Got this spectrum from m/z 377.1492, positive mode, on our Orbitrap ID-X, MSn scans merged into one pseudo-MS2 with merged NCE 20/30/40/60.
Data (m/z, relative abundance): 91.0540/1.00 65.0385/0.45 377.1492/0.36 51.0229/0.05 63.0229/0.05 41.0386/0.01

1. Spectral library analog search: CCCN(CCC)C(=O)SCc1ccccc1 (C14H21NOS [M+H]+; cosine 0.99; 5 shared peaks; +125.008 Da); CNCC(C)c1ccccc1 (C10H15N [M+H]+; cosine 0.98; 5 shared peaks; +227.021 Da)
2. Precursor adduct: [M+H]+
3. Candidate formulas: C9H23Cl2FN10O (+0.5 ppm), C22H20N2O4 (-1.0 ppm), C16H21N6O3P (+1.7 ppm), C14H22ClFN6O3 (-1.8 ppm), C15H31ClFO3PS (+4.0 ppm); 55 CHNOPSFCl formulas within 5 ppm
4. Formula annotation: C22H20N2O4
5. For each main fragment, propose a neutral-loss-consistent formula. 91.0540 C7H7+
6. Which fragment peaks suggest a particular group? 91.0540 = benzyl/tropylium
7. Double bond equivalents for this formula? 14
8. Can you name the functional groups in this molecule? amide; ketone; benzene ring; pyridine
9. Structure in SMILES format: CC(=O)c1cccc(NC(=O)c2cc(=O)c(OCc3ccccc3)cn2C)c1
